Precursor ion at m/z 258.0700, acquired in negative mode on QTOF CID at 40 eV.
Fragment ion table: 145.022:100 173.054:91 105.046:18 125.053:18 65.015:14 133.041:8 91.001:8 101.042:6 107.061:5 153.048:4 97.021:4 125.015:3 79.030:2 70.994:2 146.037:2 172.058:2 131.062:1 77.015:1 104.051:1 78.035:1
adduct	[M-H]-
neutral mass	259.0768
fragments	101.042 C5H6FO-, 91.001 C3HF2O-, 65.015 C3HN2-
formula	C10H11F2N3O3
rdbe	6
groups	carboxylic acid; amide; pyrazole
name	3-[1-(difluoromethyl)cyclobutaneamido]-1H-pyrazole-5-carboxylic acid
smiles	O=C(O)c1cc(NC(=O)C2(C(F)F)CCC2)n[nH]1
